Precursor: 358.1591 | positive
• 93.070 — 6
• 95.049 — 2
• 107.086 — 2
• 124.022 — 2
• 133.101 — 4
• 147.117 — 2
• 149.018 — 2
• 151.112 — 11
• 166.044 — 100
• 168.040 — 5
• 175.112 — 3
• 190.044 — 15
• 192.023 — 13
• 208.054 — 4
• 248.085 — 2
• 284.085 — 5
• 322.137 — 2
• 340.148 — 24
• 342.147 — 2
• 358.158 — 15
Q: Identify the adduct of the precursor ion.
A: [M+H]+
Q: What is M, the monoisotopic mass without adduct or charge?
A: 357.1511
Q: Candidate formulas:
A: C19H23N3O2S (+2.0 ppm), C9H24FN9OS2 (-3.1 ppm), C14H29FNO4PS (-5.8 ppm), C12H20FN9OS (+6.4 ppm), C16H19N7O3 (-8.7 ppm); 67 CHNOPSFCl formulas within 10 ppm
Q: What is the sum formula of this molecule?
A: C19H23N3O2S
Q: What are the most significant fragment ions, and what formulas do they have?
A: 340.148 C19H22N3OS+; 192.023 C8H6N3OS+; 190.044 C9H8N3S+; 166.044 C7H8N3S+; 151.112 C10H15O+
Q: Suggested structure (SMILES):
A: O=C(CC12CC3CC(CC(O)(C3)C1)C2)Nc1cc(-c2cccs2)n[nH]1
Q: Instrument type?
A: Bruker timsTOF Pro 2
Q: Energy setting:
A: 40 eV
Q: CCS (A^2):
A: 194.0
